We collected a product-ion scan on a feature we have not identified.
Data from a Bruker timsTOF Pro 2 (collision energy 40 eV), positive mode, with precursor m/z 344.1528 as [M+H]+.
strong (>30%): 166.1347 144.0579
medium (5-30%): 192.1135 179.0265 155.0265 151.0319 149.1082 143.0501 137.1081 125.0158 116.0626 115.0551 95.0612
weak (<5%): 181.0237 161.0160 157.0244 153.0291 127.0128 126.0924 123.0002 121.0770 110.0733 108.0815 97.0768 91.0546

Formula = C19H22ClN3O
Smiles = Cn1cc(CC2CCN(C(=O)C3CC3c3cccc(Cl)c3)C2)cn1
